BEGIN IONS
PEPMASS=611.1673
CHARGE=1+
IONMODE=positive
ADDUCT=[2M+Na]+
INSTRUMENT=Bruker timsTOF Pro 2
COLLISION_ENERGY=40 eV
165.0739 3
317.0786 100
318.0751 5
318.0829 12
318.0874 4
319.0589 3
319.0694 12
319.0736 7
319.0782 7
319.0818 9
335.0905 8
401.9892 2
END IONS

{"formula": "C13H15ClN4O2", "smiles": "N#Cc1cnc(NC2CCCN(CCO)C2=O)c(Cl)c1", "name": "5-chloro-6-{[1-(2-hydroxyethyl)-2-oxopiperidin-3-yl]amino}pyridine-3-carbonitrile"}
